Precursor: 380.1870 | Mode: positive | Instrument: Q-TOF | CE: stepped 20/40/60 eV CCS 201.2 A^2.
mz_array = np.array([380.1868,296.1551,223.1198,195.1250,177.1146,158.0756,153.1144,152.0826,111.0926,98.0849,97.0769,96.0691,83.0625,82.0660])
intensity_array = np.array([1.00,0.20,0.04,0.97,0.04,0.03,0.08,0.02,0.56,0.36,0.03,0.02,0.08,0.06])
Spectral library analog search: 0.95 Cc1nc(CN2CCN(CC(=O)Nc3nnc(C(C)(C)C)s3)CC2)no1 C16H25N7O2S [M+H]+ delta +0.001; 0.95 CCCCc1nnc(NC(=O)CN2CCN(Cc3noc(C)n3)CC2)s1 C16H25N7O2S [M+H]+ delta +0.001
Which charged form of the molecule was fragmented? [M+H]+
Neutral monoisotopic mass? 379.1790
What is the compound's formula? C16H25N7O2S
Identify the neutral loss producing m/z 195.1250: C7H11N3OS
Inferred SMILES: Cc1nc(CN2CCN(CC(=O)Nc3nnc(CC(C)C)s3)CC2)no1
